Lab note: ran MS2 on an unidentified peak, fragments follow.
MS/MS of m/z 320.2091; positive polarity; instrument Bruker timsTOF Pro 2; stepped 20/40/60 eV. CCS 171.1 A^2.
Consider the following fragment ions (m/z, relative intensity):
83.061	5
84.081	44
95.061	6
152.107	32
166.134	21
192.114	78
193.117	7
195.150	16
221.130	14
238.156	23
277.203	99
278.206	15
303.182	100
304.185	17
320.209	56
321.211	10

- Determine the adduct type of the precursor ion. [M+H]+
- Neutral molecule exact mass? 319.2008
- Signature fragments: 84.081 = tetrahydropyridinium (piperidine type)
- Which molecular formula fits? C16H25N5O2
- What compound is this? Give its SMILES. Cc1cnn(CC2CCCN2C(=O)C2CCCN(C(N)=O)C2)c1
